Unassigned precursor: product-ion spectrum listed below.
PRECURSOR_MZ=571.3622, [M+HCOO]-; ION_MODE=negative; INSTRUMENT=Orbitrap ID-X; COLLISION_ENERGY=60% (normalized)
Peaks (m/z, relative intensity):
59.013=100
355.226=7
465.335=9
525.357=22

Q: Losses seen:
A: CH2O2 (formic acid from the adduct) to 525.357
Q: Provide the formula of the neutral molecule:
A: C33H50O5
Q: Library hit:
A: dehydropachymic acid
Q: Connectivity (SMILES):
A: C1C(O)C(C(CCC(=C)C(C)C)C(=O)O)C2(C)CC=C3C(=CCC4C3(C)CCC(OC(C)=O)C4(C)C)C12C
